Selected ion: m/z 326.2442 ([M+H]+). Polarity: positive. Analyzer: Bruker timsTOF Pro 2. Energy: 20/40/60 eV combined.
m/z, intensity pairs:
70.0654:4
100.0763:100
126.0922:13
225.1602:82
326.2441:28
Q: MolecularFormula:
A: C17H31N3O3
Q: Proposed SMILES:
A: COC1CCN(C2CCCC2N(C)C(=O)CN2CCOCC2)C1
